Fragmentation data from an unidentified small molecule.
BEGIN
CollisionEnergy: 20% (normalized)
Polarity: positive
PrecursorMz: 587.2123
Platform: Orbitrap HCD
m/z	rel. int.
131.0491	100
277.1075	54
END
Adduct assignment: [M+H]+. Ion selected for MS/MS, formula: C30H35O12+. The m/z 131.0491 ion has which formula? C9H7O+. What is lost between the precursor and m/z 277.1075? C15H18O7. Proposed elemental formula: C30H34O12. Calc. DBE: 14. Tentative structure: CC1OC(OCC2OC(OC(=O)C=Cc3ccccc3)C(O)C(O)C2O)C(O)C(OC(=O)C=Cc2ccccc2)C1O.
